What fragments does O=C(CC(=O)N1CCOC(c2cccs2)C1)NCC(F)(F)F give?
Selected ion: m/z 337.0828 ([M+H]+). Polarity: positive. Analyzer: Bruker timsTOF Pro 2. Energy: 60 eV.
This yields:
150.038 : 242; 138.038 : 269 C7H8NS+; 134.006 : 413; 125.030 : 597; 123.027 : 395 C7H7S+; 111.027 : 285 C6H7S+; 106.010 : 317 C3H2F2NO+; 97.011 : 999 C5H5S+
CCS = 170.4
